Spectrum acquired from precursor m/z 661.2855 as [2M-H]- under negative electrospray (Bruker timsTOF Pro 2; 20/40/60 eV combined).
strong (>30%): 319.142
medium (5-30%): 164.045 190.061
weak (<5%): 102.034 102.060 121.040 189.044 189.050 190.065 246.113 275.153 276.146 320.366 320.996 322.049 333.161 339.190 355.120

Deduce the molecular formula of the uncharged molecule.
C16H21N5OS
Which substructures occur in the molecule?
urea, pyridine, piperazine, thiazole
Elucidated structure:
CCc1nc(NC(=O)N2CCN(c3ccccn3)CC2)sc1C
What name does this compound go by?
N-(4-ethyl-5-methyl-1,3-thiazol-2-yl)-4-(pyridin-2-yl)piperazine-1-carboxamide
